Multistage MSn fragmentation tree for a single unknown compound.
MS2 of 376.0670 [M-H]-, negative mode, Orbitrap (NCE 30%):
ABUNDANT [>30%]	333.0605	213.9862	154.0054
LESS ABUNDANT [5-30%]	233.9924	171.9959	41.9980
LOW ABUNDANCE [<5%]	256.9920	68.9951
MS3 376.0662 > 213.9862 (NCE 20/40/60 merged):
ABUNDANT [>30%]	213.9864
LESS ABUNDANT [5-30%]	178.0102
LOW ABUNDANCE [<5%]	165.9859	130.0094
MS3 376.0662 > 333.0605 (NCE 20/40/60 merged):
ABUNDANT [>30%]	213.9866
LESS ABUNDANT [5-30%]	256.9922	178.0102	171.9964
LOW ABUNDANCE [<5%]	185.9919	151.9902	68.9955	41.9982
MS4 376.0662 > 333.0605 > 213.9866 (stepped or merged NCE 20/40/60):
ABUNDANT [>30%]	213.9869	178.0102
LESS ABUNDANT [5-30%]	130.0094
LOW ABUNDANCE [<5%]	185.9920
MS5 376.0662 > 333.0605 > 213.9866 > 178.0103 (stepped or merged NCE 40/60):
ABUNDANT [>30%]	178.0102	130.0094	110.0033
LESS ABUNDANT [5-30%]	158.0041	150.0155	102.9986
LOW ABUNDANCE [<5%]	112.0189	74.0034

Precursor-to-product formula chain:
C15H14ClF3N3O3- -(CHNO)-> C14H13ClF3N2O2-
Chemical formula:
C15H15ClF3N3O3
Output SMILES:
O=C1NC(NC(=O)c2cccc(Cl)c2)(C(F)(F)F)C(=O)N1CCCC
